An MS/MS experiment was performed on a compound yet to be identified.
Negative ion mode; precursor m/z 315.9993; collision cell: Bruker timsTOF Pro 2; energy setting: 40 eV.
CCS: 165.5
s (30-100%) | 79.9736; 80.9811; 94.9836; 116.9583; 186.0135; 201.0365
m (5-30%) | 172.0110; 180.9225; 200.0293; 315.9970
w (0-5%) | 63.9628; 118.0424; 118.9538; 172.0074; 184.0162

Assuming [M-H]-, subtracting the adduct gives 315.9993 + 1.0073 = 317.0066 Da for the neutral.
formula_candidates=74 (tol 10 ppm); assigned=C11H12ClN3O2S2; error=+2.0 ppm; rdbe=7
Interpretation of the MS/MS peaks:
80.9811 C4HS-, loss of C7H10ClN3O2S
79.9736 C4S-, loss of C7H11ClN3O2S
Fragment-to-structure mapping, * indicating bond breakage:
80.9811 *c1ccc(*)s1
79.9736 *c1ccc(*)s1
Formula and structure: C11H12ClN3O2S2; CN(C)c1ncccc1NS(=O)(=O)c1ccc(Cl)s1
